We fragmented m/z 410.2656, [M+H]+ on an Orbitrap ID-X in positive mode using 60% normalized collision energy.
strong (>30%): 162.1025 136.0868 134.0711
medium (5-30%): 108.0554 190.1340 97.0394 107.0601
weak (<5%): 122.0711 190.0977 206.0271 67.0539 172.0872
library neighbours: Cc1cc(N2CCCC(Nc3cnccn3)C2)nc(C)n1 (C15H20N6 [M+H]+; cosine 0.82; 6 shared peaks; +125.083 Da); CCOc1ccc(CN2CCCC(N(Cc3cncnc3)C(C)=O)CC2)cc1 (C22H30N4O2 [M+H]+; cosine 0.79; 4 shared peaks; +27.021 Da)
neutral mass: 409.2590
formula: C22H31N7O
fragments: 190.1340 C11H16N3+, 190.0977 C10H12N3O+, 162.1025 C9H12N3+, 136.0868 C7H10N3+, 134.0711 C7H8N3+, 122.0711 C6H8N3+, 108.0554 C5H6N3+, 107.0601 C6H7N2+
smiles: Cc1cc(N2CCC(N(C)C(=O)C3CCCN(c4ncccn4)C3)CC2)nc(C)n1
